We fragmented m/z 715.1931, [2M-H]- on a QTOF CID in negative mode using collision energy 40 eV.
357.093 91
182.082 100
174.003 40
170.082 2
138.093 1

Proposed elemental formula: C15H19FN2O5S. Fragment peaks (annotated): 357.093 C15H18FN2O5S-, 182.082 C9H12NO3-, 174.003 C6H5FNO2S-. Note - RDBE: 7. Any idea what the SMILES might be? C1CC1CC(NC(=O)CCNS(=O)(=O)c1ccc(F)cc1)C(=O)O.
